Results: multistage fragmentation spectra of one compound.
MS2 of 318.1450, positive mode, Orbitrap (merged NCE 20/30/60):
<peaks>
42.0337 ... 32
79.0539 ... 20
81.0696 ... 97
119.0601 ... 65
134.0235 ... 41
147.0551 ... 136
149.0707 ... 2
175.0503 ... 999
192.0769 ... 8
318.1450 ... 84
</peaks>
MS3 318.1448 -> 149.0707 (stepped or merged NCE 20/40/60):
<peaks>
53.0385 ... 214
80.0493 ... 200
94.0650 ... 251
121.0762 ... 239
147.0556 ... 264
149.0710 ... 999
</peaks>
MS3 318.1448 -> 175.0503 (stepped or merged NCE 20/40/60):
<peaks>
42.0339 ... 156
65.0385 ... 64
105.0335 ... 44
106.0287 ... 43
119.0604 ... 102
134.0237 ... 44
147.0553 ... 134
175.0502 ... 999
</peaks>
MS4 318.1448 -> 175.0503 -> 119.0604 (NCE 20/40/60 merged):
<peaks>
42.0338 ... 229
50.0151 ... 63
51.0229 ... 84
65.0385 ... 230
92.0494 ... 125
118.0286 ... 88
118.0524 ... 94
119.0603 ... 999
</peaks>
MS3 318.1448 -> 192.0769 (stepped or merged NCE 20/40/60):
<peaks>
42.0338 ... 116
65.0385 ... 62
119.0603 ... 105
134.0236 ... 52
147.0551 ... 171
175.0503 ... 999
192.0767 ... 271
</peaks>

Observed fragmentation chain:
C16H20N3O4+ -(C8H11NO3)-> C8H9N2O+
C16H20N3O4+ -(C7H13NO2)-> C9H7N2O2+ -(C2O2)-> C7H7N2+
C16H20N3O4+ -(C7H10O2)-> C9H10N3O2+
Question: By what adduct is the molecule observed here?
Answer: [M+H]+
Question: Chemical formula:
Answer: C16H19N3O4
Question: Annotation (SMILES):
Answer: Cn1cc(C(=O)NC2CCC(C(=O)O)CC2)c(-c2ccco2)n1
